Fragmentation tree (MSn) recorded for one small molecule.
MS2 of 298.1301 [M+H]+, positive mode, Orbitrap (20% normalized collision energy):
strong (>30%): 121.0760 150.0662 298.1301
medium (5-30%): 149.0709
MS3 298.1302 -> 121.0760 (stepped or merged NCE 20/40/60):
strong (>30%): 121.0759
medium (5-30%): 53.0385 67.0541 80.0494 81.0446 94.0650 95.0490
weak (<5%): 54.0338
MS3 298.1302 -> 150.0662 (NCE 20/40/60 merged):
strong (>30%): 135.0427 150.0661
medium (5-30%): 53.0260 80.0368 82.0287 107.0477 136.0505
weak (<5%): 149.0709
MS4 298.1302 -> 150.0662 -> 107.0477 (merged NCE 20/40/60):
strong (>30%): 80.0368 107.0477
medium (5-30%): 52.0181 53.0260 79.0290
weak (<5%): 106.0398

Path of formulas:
C15H16N5O2+ -(C8H7N3O2)-> C7H9N2+
C15H16N5O2+ -(C8H8N2O)-> C7H8N3O+ -(C2H3O)-> C5H5N3+
Neutral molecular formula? C15H15N5O2. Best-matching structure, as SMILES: COc1ccc(-c2noc(C3CCc4[nH]ncc4C3)n2)cn1.
